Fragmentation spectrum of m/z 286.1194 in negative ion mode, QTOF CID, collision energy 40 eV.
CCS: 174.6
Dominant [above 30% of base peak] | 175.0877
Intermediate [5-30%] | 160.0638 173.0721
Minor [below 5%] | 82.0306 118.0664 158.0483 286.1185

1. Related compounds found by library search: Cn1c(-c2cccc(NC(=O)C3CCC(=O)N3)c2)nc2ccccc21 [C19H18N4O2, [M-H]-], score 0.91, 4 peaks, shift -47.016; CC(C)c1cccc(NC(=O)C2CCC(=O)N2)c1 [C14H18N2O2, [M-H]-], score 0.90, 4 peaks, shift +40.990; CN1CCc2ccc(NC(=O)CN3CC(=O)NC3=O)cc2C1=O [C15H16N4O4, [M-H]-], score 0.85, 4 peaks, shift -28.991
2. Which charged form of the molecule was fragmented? [M-H]-
3. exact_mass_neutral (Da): 287.1270
4. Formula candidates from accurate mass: C15H17N3O3 (-1.1 ppm), C8H17N9OS (-3.5 ppm), C8H22N3O6P (+7.2 ppm), C13H16F3N3O (+7.4 ppm), C11H21N5S2 (+9.9 ppm); 27 CHNOPSFCl formulas within 10 ppm
5. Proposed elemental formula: C15H17N3O3
6. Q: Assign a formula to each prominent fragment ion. 175.0877 C10H11N2O-, 173.0721 C10H9N2O-, 160.0638 C9H8N2O-
7. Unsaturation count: 9
8. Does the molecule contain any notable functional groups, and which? amide; lactam; benzene ring
9. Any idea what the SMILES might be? CN1CCc2ccc(NC(=O)C3CCC(=O)N3)cc2C1=O
